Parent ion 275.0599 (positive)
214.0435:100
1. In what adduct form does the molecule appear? [M+H]+
2. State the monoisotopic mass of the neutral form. 274.0520
3. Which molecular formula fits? C11H12ClFN2O3
4. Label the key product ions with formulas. 214.0435 C10H10ClFNO+
5. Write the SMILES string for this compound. NC(=O)OCCNC(=O)Cc1ccc(F)cc1Cl
6. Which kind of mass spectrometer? Bruker timsTOF Pro 2
7. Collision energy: 20 eV
8. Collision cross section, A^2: 228.2
